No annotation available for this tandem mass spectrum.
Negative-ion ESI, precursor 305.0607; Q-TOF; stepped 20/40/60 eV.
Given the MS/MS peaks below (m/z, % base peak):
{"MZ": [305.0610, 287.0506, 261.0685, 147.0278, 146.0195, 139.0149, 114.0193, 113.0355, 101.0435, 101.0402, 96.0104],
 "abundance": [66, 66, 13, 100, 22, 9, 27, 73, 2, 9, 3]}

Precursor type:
[M-H]-
Elemental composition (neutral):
C14H14N2O4S
How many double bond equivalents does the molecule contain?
9
Identify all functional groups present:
carboxylic acid; amide; benzene ring; thiophene
Name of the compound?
3-carbamoyl-2-[(3-methyl-1-benzothiophen-2-yl)formamido]propanoic acid
Structure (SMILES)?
Cc1c(C(=O)NC(CC(N)=O)C(=O)O)sc2ccccc12
